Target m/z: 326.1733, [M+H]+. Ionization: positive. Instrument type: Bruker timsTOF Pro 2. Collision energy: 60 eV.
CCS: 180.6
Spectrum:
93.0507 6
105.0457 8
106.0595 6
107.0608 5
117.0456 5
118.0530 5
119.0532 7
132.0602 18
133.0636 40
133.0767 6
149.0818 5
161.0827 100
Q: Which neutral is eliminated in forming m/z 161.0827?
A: C8H11N3O
Q: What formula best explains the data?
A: C16H19N7O
Q: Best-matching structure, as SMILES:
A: Cn1cc(C2CN(c3ccnc4c3cnn4C)CC2C(N)=O)cn1
